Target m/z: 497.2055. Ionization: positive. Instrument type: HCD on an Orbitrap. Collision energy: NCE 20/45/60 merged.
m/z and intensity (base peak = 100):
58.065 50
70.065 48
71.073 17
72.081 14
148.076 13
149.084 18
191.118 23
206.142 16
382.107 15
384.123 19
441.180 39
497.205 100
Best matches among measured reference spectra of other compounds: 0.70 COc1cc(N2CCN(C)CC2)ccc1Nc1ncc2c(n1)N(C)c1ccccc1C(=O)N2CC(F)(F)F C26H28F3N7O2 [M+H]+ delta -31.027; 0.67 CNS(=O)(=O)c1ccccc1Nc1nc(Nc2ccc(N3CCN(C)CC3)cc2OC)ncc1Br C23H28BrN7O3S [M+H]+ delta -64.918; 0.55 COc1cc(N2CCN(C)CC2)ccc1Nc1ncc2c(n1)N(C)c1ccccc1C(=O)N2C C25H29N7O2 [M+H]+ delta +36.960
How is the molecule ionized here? [M+H]+
What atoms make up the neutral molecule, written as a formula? C25H29ClN6O3
Which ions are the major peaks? 441.180 C22H26ClN6O2+, 70.065 C4H8N+, 58.065 C3H8N+
Predicted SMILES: CCC(=O)Nc1cccc(Oc2nc(Nc3ccc(N4CCN(C)CC4)cc3OC)ncc2Cl)c1
